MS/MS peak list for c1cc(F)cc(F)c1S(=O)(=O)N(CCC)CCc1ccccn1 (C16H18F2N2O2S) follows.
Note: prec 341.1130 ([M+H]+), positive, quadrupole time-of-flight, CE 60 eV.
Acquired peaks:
77.0387 | 2 C6H5+
78.0338 | 25 C5H4N+
92.0496 | 3 C6H6N+
93.0572 | 36 C6H7N+
94.0646 | 13 C6H8N+
101.0197 | 23
106.0652 | 60 C7H8N+
113.0198 | 100 C6H3F2+
121.0758 | 3 C7H9N2+
129.0148 | 83
135.0917 | 3 C8H11N2+
141.0262 | 16
176.9817 | 36 C6H3F2O2S+
178.9787 | 2
Collision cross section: 169.9
